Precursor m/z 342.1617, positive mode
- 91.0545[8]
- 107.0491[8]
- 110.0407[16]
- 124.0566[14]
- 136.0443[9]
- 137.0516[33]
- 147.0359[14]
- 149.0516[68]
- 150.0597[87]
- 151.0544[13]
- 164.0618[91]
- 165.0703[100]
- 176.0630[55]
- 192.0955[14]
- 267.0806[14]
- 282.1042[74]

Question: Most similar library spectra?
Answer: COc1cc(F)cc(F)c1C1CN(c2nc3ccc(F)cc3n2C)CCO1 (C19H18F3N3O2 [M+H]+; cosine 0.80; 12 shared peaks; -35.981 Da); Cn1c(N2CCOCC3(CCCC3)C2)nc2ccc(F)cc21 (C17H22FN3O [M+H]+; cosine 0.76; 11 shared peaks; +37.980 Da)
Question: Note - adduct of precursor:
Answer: [M+H]+
Question: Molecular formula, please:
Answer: C19H20FN3O2
Question: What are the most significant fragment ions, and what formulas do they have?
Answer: 282.1042 C16H13FN3O+, 176.0630 C9H7FN3+, 164.0618 C8H7FN3+, 150.0597 C8H7FN2+, 149.0516 C8H6FN2+
Question: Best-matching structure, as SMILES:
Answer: Fc1ccc2nc(N3CCOC(c4ccc(OC)cc4)C3)n(C)c2c1
Question: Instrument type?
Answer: Bruker timsTOF Pro 2
Question: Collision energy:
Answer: 60 eV
Question: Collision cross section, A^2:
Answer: 177.6
